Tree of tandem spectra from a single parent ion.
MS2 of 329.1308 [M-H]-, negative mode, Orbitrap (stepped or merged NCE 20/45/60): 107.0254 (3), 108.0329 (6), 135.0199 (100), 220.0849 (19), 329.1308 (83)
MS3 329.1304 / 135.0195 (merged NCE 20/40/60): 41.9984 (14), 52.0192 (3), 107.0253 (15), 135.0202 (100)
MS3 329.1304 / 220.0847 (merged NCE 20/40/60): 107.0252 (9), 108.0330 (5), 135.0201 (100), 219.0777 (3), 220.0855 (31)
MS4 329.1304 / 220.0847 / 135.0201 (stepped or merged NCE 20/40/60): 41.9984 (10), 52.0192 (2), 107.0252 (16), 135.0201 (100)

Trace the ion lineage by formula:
C18H18FN2O3-, minus C12H15FO gives C6H3N2O2-
C18H18FN2O3-, minus C7H6F gives C11H12N2O3-, minus C5H9O gives C6H3N2O2-
FORMULA	C18H19FN2O3
SMILES	O=C(Nc1ccc(=O)n(Cc2cccc(F)c2)c1)C1CCCOC1
